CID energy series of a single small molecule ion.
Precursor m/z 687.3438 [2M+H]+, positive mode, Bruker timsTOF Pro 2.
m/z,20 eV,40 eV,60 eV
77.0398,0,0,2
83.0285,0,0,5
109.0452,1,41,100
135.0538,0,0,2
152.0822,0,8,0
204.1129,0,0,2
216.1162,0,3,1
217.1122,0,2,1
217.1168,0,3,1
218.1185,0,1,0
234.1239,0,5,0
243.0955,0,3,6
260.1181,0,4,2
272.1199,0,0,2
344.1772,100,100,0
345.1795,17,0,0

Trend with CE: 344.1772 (C19H23FN3O2+) dominant early, 109.0452 (C7H6F+) dominant late.
1. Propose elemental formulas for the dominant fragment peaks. 344.1772 C19H23FN3O2+, 109.0452 C7H6F+
2. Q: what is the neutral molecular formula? C19H22FN3O2
3. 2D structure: c1cc(F)ccc1CN(C(=O)c1cc(C2CC2)[nH]n1)C1CCOCC1
